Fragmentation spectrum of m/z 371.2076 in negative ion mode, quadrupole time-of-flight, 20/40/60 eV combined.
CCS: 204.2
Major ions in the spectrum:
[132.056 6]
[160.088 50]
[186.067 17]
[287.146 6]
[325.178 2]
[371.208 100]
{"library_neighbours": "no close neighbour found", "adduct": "[M-H]-", "formula": "C20H28N4O3", "fragments": "186.067 C10H8N3O-, 160.088 C9H10N3-", "smiles": "N#Cc1c2c(n(CC3CCCO3)c1NC(=O)CN1CCOCC1)CCCC2", "name": "N-{3-cyano-1-[(oxolan-2-yl)methyl]-4,5,6,7-tetrahydro-1H-indol-2-yl}-2-(morpholin-4-yl)acetamide"}
